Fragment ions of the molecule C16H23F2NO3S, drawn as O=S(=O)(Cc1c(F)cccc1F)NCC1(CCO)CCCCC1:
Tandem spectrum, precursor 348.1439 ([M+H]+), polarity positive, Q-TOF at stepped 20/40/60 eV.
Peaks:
81.0710 [3.5] 101.0212 [2.6] 127.0361 [100.0] 138.1285 [8.8] 140.1442 [10.0] 156.0629 [2.5] 266.1725 [15.4] 284.1830 [9.7]
CCS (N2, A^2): 173.2
